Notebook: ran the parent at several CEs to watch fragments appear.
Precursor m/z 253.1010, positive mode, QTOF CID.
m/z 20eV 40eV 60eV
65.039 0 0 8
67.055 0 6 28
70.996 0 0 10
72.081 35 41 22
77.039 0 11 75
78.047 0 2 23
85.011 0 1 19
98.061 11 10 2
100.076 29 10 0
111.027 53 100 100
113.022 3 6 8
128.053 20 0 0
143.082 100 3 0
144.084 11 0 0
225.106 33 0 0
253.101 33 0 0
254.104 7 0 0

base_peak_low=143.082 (C6H11N2O2+); base_peak_high=111.027 (C6H7S+)
Name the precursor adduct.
[M+H-NH3]+
What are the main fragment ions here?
225.106 C11H17N2OS+, 143.082 C6H11N2O2+, 128.053 C6H10NS+, 111.027 C6H7S+, 100.076 C5H10NO+, 98.061 C5H8NO+, 85.011 C4H5S+, 72.081 C4H10N+
Top-ranked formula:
C12H19N3O2S
SMILES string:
CC(C)(CNC(=O)NCCc1cccs1)C(N)=O
